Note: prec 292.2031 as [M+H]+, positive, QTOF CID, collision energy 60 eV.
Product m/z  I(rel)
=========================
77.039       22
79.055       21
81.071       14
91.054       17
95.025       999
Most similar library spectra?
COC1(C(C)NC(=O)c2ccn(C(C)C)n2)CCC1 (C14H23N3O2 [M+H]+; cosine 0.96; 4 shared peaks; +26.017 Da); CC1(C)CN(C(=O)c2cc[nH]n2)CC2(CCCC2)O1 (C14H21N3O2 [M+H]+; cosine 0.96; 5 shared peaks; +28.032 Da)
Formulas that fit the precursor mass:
C13H26FN3O3 (0.0 ppm), C16H25N3O2 (+3.9 ppm), C11H23F2N7 (-8.5 ppm), C9H22FN9O (+9.2 ppm); 10 CHNOPSFCl formulas within 10 ppm
Which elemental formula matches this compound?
C16H25N3O2
Which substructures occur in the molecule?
amide; pyrazole
Identity:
2-[1-(pentan-3-yl)-1H-pyrazole-5-carbonyl]-7-oxa-2-azaspiro[3.5]nonane
Write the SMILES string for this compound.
O=C(c1ccnn1C(CC)CC)N1CC2(CCOCC2)C1
